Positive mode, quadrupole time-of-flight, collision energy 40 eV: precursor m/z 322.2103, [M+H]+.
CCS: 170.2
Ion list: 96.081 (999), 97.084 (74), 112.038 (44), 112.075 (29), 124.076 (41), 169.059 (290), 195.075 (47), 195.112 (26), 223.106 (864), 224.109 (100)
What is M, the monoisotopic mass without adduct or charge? 321.2028
Empirical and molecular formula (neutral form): C15H26F3N3O
Known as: 2-[3-(azepan-1-yl)piperidin-1-yl]-N-(2,2,2-trifluoroethyl)acetamide
Structure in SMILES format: C1(N2CCCCCC2)CCCN(CC(=O)NCC(F)(F)F)C1
